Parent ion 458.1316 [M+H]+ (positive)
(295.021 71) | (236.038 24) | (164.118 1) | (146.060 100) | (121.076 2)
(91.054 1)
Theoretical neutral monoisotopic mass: 457.1242. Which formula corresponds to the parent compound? C21H23N5O3S2. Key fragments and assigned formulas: 295.021 C12H11N2O3S2+; 146.060 C9H8NO+. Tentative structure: O=C(c1ccc(NC2=NC3CS(=O)(=O)CC3S2)cc1)N1CCN(c2ccccn2)CC1. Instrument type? Orbitrap ID-X. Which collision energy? NCE 60%.
